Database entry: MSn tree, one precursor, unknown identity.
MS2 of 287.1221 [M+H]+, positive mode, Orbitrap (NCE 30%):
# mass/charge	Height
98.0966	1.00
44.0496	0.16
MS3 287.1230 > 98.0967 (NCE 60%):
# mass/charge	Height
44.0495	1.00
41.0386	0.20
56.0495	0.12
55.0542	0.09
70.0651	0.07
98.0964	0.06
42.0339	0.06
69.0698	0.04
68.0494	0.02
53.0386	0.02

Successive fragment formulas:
C13H20FN2O2S+ -(C7H8FNO2S)-> C6H12N+
Formula	C13H19FN2O2S
Name	N-(azepan-4-yl)-3-fluoro-N-methylbenzene-1-sulfonamide
Smiles	CN(C1CCCNCC1)S(=O)(=O)c1cccc(F)c1
